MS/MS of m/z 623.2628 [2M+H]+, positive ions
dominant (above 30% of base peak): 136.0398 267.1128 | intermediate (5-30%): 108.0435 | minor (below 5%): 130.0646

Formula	C17H17N3O3
Fragments	267.1128 C16H15N2O2+; 136.0398 C7H6NO2+; 130.0646 C9H8N+; 108.0435 C6H6NO+
Smiles	Cc1cc(C(=O)N2Cc3ccccc3CC2C(N)=O)cc(=O)[nH]1
Instrument	Bruker timsTOF Pro 2
Collision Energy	60 eV
Ccs	246.9
